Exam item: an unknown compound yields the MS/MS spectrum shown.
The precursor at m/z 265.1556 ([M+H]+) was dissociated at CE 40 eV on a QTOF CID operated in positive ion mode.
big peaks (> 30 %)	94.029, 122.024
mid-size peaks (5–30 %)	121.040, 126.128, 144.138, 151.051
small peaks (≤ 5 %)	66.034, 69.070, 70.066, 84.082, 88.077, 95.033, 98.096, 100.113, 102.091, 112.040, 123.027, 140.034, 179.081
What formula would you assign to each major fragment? 144.138 C8H18NO+; 122.024 C6H4NO2+; 94.029 C5H4NO+
Formula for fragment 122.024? C6H4NO2+
Deduce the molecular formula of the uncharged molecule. C14H20N2O3
Index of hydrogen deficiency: 6
Best-matching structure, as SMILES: CC(C)C1CN(C(=O)c2ncccc2O)CCCO1
